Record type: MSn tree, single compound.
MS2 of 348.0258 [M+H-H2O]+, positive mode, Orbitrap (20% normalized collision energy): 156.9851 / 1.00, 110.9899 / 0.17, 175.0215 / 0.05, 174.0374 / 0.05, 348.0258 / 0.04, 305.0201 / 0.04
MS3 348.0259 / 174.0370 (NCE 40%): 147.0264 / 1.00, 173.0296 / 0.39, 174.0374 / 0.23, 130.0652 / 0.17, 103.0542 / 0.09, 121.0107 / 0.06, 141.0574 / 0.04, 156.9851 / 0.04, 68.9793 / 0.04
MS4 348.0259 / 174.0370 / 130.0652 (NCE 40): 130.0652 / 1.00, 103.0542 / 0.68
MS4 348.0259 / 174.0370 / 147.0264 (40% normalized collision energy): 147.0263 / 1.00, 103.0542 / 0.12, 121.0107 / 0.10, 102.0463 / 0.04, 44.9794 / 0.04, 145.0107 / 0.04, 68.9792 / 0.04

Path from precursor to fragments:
C17H12ClFNO2S+, minus C7H4ClFO2 gives C10H8NS+, minus CS gives C9H8N+
C17H12ClFNO2S+, minus C7H4ClFO2 gives C10H8NS+, minus CHN gives C9H7S+
{"formula": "C17H13ClFNO3S", "smiles": "O=C(NCC(O)c1ccc(-c2ccsc2)o1)c1c(F)cccc1Cl"}
